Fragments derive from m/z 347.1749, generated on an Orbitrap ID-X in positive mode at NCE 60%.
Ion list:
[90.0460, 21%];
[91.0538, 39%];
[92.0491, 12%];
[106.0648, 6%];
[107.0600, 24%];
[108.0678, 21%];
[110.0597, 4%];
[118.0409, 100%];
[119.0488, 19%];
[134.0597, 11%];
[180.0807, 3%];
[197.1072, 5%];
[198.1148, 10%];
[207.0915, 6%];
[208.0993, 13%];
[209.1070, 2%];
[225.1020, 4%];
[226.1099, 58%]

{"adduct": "[M+H]+", "formula": "C22H22N2O2", "smiles": "Cc1ccc(OCc2ccc(C(=O)NCc3cccnc3)cc2)cc1C"}
